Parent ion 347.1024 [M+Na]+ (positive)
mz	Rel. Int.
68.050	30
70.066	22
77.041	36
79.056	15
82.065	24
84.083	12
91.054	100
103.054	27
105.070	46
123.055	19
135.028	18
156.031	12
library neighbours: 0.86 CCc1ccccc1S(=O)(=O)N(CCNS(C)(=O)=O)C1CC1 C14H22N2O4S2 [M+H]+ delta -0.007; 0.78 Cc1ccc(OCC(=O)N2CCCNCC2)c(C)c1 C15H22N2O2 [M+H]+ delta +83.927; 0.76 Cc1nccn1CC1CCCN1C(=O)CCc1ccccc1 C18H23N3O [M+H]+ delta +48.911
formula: C13H19F3N2O2S
groups: sulfonamide, benzene ring, trifluoromethyl
smiles: Cc1ccc(CC(C)N(C)S(=O)(=O)NCC(F)(F)F)cc1
instrument: Bruker timsTOF Pro 2
collision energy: 60 eV
